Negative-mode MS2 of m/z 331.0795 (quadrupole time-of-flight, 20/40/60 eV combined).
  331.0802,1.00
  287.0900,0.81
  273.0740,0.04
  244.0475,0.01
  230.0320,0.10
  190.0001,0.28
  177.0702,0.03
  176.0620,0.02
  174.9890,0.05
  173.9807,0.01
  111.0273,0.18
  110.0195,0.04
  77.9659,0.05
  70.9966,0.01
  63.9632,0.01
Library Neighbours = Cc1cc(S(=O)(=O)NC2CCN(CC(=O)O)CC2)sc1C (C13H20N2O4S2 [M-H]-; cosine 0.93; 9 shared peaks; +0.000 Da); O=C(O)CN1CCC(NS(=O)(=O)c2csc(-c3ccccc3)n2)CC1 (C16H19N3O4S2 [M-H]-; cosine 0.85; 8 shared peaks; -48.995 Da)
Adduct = [M-H]-
Candidate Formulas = C13H20N2O4S2 (+1.0 ppm), C15H19Cl2FN2O (+2.8 ppm), C16H14ClFN4O (+8.3 ppm); 88 CHNOPSFCl formulas within 10 ppm
Formula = C13H20N2O4S2
Fragments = 287.0900 C12H19N2O2S2-, 190.0001 C6H8NO2S2-, 111.0273 C6H7S-
Neutral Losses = CO2 (carbon dioxide) to 287.0900
Smiles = Cc1cc(C)c(S(=O)(=O)NC2CCN(CC(=O)O)CC2)s1
